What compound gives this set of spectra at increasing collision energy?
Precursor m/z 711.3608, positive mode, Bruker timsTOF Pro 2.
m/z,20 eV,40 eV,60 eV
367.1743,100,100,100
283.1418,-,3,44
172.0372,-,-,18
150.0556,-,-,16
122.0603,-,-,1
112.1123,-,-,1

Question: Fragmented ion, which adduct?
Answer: [2M+Na]+
Question: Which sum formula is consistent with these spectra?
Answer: C18H24N4O3
Question: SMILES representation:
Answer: Cc1nc(C2(NC(=O)Cn3cccc(C)c3=O)CCCCCC2)no1
Question: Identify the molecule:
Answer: N-[1-(5-methyl-1,2,4-oxadiazol-3-yl)cycloheptyl]-2-(3-methyl-2-oxo-1,2-dihydropyridin-1-yl)acetamide
